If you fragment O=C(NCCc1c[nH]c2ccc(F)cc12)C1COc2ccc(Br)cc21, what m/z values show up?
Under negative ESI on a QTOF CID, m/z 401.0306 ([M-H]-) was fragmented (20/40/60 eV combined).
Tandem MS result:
#;Product m/z;abundance %;Ion
1;78.920;30;Br-
2;147.048;2;C9H6FN-
3;177.084;22;C10H10FN2-
4;196.961;40;C8H6BrO-
5;203.062;13;C11H8FN2O-
6;210.940;3;C8H4BrO2-
7;239.967;3;C9H7BrNO2-
8;401.031;100;C19H15BrFN2O2-
Ion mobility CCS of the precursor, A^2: 183.3
